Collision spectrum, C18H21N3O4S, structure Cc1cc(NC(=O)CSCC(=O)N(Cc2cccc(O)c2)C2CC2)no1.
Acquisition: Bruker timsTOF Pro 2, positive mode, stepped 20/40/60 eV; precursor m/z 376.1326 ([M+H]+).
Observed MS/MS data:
Major [>30%]:
107.0499, 250.0902, 278.0850
Moderate [5-30%]:
77.0388, 164.1077, 376.1326
Minor [<5%]:
79.0545, 99.0561, 111.0561, 121.0654, 144.0483, 151.0218, 153.0375, 171.0234, 185.0382, 205.0971, 252.0877, 280.0820
CCS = 180.3
